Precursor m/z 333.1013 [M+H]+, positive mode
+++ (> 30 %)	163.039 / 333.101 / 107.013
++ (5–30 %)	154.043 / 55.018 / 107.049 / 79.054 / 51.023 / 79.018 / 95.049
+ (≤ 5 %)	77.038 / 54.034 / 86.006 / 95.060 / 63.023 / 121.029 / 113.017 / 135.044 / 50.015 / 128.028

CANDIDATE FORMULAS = C15H16N4O3S (-0.9 ppm), C12H17FN4O4S (-4.3 ppm), C17H17ClF4 (-4.4 ppm); 38 CHNOPSFCl formulas within 5 ppm
FORMULA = C15H16N4O3S
PRECURSOR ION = C15H17N4O3S+
FRAGMENTS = 163.039 C9H7O3+, 154.043 C6H8N3S+, 107.049 C7H7O+, 107.013 C6H3O2+, 55.018 C3H3O+
RDBE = 10
SMILES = Cc1nnc(N2CC(NC(=O)c3cccc4c3OCCO4)C2)s1
INSTRUMENT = Orbitrap ID-X, MSn scans merged into one pseudo-MS2
COLLISION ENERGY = merged NCE 20/40/45/60
